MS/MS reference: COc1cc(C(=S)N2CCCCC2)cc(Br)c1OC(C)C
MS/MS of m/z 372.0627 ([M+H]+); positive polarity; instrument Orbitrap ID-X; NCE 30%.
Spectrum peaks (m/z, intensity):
S > 30 %: [330.016 [C13H17BrNO2S+]; 244.927 [C8H6BrO2S+]]
M 5–30 %: [372.063 [C16H23BrNO2S+]; 128.053 [C6H10NS+]; 86.096 [C5H12N+]]
